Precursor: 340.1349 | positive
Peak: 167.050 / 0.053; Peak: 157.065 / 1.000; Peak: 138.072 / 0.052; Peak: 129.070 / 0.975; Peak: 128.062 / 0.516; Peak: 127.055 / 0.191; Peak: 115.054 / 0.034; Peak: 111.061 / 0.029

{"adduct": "[M+H]+", "candidate_formulas": "C20H18FNO3 (+1.6 ppm), C13H26NO5PS (+2.0 ppm), C18H20F3NS (+2.3 ppm), C14H20F3NO5 (-5.1 ppm), C12H23ClFN5OS (-5.8 ppm); 57 CHNOPSFCl formulas within 10 ppm", "formula": "C20H18FNO3", "groups": "carboxylic acid; amide; benzene ring; aryl fluoride", "smiles": "Cc1cc(C(NC(=O)C2C3Cc4ccccc4C32)C(=O)O)ccc1F", "instrument": "Bruker timsTOF Pro 2", "collision_energy": "stepped 20/40/60 eV", "ccs": "185.3"}
